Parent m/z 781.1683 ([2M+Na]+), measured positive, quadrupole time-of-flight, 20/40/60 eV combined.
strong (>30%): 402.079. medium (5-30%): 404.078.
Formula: C18H18FNO5S
